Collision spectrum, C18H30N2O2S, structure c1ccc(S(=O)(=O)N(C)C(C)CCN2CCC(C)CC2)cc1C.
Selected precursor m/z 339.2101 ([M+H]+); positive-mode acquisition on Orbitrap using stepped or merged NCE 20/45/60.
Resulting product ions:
strong (>30%): 112.1119 [C7H14N+] 339.2102 [C18H31N2O2S+]
medium (5-30%): 44.0494 [C2H6N+] 69.0697 [C5H9+] 70.0649 [C4H8N+] 91.0541 [C7H7+] 109.0647 154.1590 [C10H20N+] 155.0162 [C7H7O2S+] 212.0745 [C10H14NO2S+]
weak (<5%): 56.0493 [C3H6N+] 198.0587 [C9H12NO2S+]
